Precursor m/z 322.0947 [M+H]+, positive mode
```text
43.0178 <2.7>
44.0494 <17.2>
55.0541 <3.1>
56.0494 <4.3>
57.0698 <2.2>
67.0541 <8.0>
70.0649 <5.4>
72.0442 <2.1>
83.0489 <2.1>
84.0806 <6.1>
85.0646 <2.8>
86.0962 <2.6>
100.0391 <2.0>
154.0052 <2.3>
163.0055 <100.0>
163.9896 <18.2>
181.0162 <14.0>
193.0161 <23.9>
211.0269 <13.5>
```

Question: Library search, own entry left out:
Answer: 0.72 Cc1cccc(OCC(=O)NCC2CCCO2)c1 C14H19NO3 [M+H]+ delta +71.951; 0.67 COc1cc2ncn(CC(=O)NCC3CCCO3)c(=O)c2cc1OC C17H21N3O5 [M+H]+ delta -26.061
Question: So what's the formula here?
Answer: C15H16ClN3O3
Question: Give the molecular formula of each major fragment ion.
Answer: 193.0161 C9H6ClN2O+; 163.9896 C8H3ClNO+; 163.0055 C8H4ClN2+
Question: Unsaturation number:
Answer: 9
Question: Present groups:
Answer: amide; benzene ring; pyrimidine; aryl chloride
Question: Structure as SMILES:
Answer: O=C(Cn1cnc2cc(Cl)ccc2c1=O)NCC1CCCO1
Question: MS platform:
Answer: Orbitrap ID-X
Question: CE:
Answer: NCE 60
